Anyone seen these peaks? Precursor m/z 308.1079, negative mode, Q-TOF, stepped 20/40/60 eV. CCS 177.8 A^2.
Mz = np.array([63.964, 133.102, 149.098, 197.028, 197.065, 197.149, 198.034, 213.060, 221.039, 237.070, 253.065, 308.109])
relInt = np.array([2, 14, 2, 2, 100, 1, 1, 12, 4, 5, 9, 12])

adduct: [M-H]-
neutral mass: 309.1147
precursor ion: C14H18N3O3S-
fragments: 197.065 C10H13O2S-; 133.102 C10H13-
formula: C14H19N3O3S
rdbe: 7
groups: aniline nitrogen, sulfonamide, benzene ring
smiles: CCc1nonc1NS(=O)(=O)c1ccc(C(C)(C)C)cc1
